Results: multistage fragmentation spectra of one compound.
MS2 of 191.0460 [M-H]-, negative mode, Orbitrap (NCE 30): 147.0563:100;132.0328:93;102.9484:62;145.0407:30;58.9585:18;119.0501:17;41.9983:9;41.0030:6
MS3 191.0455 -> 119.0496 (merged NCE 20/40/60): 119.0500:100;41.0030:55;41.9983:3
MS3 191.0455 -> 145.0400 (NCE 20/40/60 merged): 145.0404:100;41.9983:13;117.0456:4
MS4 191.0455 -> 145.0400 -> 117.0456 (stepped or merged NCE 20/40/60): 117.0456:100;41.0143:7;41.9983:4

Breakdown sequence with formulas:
C9H7N2O3- -(CH2O2)-> C8H5N2O- -(CO)-> C7H5N2-
{"formula": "C9H8N2O3", "smiles": "O=C(O)Cn1[nH]c2ccccc2c1=O"}
